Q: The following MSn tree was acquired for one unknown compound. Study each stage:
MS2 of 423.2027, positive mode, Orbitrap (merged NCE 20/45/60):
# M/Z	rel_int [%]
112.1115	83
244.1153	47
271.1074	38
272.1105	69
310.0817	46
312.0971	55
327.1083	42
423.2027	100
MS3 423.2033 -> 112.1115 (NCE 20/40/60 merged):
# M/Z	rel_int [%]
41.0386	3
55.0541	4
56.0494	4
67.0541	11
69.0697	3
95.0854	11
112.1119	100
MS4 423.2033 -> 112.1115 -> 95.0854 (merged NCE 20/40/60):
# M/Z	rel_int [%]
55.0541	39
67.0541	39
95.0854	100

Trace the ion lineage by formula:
C23H27N4O4+ -(C16H13N3O4)-> C7H14N+ -(H3N)-> C7H11+
{"adduct": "[M+H]+", "formula": "C23H26N4O4", "name": "N-CYCLOHEPTYL-1-(4-METHOXYPHENYL)-3-METHYL-2,4-DIOXO-1H,2H,3H,4H-PYRIDO[2,3-D]PYRIMIDINE-6-CARBOXAMIDE", "smiles": "COc1ccc(-n2c(=O)n(C)c(=O)c3cc(C(=O)NC4CCCCCC4)cnc32)cc1"}
